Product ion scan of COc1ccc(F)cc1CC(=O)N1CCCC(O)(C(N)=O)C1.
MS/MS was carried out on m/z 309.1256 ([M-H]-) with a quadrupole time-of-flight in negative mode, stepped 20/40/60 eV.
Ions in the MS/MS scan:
**ABUNDANT (above 30% of base peak)** 143.0826 [C6H11N2O2-]
**LESS ABUNDANT (5-30%)** 98.0613 [C5H8NO-],150.0124 [C8H3FO2-],165.0352 [C9H6FO2-]
**LOW ABUNDANCE (below 5%)** 80.0507 [C5H6N-],309.1249 [C15H18FN2O4-]
CCS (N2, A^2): 168.4
